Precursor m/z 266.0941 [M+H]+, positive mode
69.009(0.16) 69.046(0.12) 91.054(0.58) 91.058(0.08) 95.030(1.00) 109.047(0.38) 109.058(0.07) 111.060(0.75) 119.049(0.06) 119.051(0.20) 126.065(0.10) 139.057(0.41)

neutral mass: 265.0863
formula: C12H12FN3O3
fragments: 139.057 C8H8FO+; 126.065 C5H8N3O+; 119.049 C8H7O+; 111.060 C7H8F+; 109.047 C7H6F+; 95.030 C6H4F+; 91.054 C7H7+; 69.009 C2HN2O+
diagnostic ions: 109.047 = fluorobenzyl
name: 2-(4-fluorophenoxy)-N-(4-methyl-1,2,5-oxadiazol-3-yl)propanamide
smiles: Cc1nonc1NC(=O)C(C)Oc1ccc(F)cc1
instrument: Bruker timsTOF Pro 2
collision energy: 40 eV
ccs: 157.3
